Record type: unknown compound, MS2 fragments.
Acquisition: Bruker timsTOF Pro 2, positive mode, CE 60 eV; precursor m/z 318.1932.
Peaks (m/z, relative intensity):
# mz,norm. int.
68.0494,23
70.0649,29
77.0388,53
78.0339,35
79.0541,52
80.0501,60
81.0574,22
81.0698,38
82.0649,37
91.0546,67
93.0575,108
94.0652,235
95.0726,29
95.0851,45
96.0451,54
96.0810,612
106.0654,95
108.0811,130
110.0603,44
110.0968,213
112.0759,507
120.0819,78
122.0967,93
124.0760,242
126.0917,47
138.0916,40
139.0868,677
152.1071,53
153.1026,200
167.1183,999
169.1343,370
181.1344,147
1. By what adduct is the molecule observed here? [M+H]+
2. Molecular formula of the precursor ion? C16H24N5O2+
3. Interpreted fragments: 169.1343 C9H17N2O+; 167.1183 C9H15N2O+; 139.0868 C7H11N2O+; 124.0760 C7H10NO+; 112.0759 C6H10NO+; 110.0968 C7H12N+; 96.0810 C6H10N+; 94.0652 C6H8N+
4. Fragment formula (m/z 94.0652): C6H8N+
5. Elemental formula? C16H23N5O2
6. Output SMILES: CN1CCC2(CCN(C(=O)Cn3cc(C4CC4)nn3)CC2)C1=O
7. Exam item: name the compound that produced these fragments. 8-[2-(4-cyclopropyl-1H-1,2,3-triazol-1-yl)acetyl]-2-methyl-2,8-diazaspiro[4.5]decan-1-one
